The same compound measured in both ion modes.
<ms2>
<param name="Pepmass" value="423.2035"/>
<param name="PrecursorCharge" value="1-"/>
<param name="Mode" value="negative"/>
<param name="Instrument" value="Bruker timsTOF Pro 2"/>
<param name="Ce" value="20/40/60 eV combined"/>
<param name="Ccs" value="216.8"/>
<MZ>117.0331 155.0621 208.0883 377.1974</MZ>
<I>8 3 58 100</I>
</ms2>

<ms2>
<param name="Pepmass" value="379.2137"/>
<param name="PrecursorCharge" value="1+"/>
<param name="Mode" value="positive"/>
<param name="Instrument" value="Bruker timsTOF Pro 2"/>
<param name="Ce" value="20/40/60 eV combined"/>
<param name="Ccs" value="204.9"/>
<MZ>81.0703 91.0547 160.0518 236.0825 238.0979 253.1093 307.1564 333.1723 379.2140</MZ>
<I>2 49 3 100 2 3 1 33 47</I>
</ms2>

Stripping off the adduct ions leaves 378.2053 from 423.2035 as [M+HCOO]-; 378.2064 from 379.2137 as [M+H]+.
- Molecular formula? C22H26N4O2
- Which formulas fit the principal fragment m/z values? from the [M+HCOO]- precursor, 377.1974 C22H25N4O2-; 208.0883 C13H10N3-
- Connectivity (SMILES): CCOC1CC(CCNC(=O)c2cnc3c(cnn3Cc3ccccc3)c2)C1
